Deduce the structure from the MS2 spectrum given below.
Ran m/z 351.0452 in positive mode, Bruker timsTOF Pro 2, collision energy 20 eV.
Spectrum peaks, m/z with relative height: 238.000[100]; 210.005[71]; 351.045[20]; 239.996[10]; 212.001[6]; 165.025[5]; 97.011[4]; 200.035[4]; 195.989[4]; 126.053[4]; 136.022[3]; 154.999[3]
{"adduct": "[M+H]+", "neutral_mass": "350.0371", "formula": "C13H13F3N2O2S2", "smiles": "CN(CC(F)(F)F)C(=O)CSCc1cc(-c2cccs2)on1", "name": "N-methyl-2-({[5-(thiophen-2-yl)-1,2-oxazol-3-yl]methyl}sulfanyl)-N-(2,2,2-trifluoroethyl)acetamide"}
